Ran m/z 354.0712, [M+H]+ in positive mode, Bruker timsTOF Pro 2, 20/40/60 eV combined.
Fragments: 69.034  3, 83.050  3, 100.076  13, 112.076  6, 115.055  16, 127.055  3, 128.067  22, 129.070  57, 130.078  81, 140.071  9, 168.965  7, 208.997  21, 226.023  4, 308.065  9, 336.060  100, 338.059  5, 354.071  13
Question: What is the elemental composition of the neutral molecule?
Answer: C16H20BrNO3
Question: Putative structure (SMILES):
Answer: CC(CC(=O)O)CC(=O)N1CCCC1c1cccc(Br)c1
